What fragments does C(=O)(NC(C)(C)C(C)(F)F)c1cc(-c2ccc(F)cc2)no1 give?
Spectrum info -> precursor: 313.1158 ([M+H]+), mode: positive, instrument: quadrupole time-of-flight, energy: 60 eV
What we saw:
74.016	6
75.024	11
83.030	6
84.081	2
87.061	5
95.030	45
107.030	54
108.028	10
123.036	2
134.041	100
162.036	16
Collision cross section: 172.2
